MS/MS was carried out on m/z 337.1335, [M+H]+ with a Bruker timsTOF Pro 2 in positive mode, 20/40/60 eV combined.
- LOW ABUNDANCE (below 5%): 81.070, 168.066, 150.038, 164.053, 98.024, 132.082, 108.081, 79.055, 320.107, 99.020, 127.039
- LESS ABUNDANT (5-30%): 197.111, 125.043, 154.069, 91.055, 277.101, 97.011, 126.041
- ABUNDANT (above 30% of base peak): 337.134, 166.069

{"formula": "C15H20N4O3S", "smiles": "Cc1nc2c(s1)CCCC2CN(C)C(=O)CC1NC(=O)NC1=O"}
